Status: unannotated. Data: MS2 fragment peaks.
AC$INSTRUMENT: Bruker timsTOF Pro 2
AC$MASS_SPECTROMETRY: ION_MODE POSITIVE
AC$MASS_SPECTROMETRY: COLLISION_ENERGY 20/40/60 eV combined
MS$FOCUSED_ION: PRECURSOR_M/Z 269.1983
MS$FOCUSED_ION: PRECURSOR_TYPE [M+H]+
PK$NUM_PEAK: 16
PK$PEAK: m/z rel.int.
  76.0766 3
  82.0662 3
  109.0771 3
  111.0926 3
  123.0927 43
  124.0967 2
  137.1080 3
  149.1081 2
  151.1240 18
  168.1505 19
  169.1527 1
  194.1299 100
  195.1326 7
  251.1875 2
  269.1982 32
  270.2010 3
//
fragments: 194.1299 C10H16N3O+; 168.1505 C9H18N3+; 151.1240 C9H15N2+; 123.0927 C7H11N2+; 111.0926 C6H11N2+; 109.0771 C6H9N2+
formula: C13H24N4O2
rdbe: 4
groups: alcohol; urea; pyrazole
smiles: Cc1nn(C)c(C)c1CCCNC(=O)NCC(C)O
